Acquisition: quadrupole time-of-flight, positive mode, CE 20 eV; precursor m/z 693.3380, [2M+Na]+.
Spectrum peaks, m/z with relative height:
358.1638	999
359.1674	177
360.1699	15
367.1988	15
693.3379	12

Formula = C19H21N5O
Fragments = 358.1638 C19H21N5NaO+
